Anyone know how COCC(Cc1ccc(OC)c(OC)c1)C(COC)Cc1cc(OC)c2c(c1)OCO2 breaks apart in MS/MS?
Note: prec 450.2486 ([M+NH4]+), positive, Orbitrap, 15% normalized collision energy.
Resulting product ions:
369.1692[1.00] <C22H25O5+>
401.1960[0.06] <C23H29O6+>
151.0748[0.06] <C9H11O2+>
165.0542[0.04] <C9H9O3+>
177.0905[0.04] <C11H13O2+>
163.0749[0.03] <C10H11O2+>
339.1587[0.03] <C21H23O4+>
